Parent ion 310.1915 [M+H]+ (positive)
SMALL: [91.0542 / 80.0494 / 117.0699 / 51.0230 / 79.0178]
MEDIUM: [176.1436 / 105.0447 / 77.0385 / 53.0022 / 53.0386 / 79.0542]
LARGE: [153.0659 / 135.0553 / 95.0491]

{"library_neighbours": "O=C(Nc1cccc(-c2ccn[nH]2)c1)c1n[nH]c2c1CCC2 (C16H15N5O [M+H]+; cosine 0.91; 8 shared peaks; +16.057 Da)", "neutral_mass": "309.1841", "candidate_formulas": "C19H23N3O (+0.4 ppm), C11H25ClFN7 (-0.6 ppm), C16H24FN3O2 (-3.3 ppm), C17H28NO2P (-5.0 ppm); 7 CHNOPSFCl formulas within 5 ppm", "formula": "C19H23N3O", "fragments": "176.1436 C12H18N+; 135.0553 C7H7N2O+; 105.0447 C6H5N2+; 95.0491 C6H7O+; 77.0385 C6H5+", "smiles": "O=C(c1cc(C2CC2)[nH]n1)N1CCC(Cc2ccccc2)CC1", "name": "4-BENZYL-1-(3-CYCLOPROPYL-1H-PYRAZOLE-5-CARBONYL)PIPERIDINE", "instrument": "Orbitrap ID-X", "collision_energy": "NCE 60"}
